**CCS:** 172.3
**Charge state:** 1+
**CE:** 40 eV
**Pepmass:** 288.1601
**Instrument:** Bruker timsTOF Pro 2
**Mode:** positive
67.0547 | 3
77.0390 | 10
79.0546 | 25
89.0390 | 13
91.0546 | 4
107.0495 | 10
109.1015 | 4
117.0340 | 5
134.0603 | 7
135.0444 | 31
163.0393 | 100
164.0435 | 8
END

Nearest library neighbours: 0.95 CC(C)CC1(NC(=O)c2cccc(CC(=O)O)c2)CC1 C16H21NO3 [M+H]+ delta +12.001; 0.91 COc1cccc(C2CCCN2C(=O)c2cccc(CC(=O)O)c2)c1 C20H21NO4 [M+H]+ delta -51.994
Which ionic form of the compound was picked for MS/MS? [M+H]+
Possible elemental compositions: C10H21N7OS (0.0 ppm), C9H23ClFN5O2 (+1.4 ppm), C17H21NO3 (+2.4 ppm), C7H19F2N7O3 (+3.8 ppm), C12H22ClN5O (+5.3 ppm); 16 CHNOPSFCl formulas within 10 ppm
What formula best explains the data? C17H21NO3
Give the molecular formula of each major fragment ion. 163.0393 C9H7O3+; 135.0444 C8H7O2+; 134.0603 C8H8NO+; 117.0340 C8H5O+; 107.0495 C7H7O+; 89.0390 C7H5+; 79.0546 C6H7+; 77.0390 C6H5+
Telltale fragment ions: 91.0546 = benzyl/tropylium; 77.0390 = phenyl
RDBE: 8
Enter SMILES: c1(C(=O)NCC2CCC(=C)CC2)cccc(CC(=O)O)c1
